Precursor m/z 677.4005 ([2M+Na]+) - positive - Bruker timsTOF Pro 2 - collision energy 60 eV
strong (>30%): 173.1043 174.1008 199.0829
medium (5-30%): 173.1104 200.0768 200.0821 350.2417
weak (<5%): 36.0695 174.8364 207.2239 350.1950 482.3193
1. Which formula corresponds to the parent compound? C18H25N5O
2. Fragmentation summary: 350.1950 C18H25N5NaO+; 200.0821 C11H10N3O+; 199.0829 C10H12N2NaO+; 174.1008 C8H13N3Na+; 173.1043 C9H14N2Na+
3. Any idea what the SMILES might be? CCCC(NC(=O)NCc1cccc(N(C)C)n1)c1ccccn1
